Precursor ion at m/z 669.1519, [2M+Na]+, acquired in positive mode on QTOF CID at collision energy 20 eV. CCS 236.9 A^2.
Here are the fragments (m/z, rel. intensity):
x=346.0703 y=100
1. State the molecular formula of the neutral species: C13H16F3NO3S
